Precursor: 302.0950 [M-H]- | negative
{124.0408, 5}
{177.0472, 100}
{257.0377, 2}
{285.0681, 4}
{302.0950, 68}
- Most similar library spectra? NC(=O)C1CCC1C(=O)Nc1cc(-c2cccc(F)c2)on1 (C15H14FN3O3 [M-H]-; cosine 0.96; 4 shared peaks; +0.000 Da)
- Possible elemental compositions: C15H14FN3O3 (+1.2 ppm), C8H22N3O5PS (+1.6 ppm), C11H18F4NO2P (+3.8 ppm), C10H17N5O4S (+7.1 ppm); 47 CHNOPSFCl formulas within 10 ppm
- MolecularFormula: C15H14FN3O3
- Neutral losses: H3N (ammonia) to 285.0681
- Proposed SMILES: NC(=O)C1CCC1C(=O)Nc1cc(-c2ccc(F)cc2)on1
- Instrument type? Bruker timsTOF Pro 2
- Energy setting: 20 eV
- CCS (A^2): 173.1
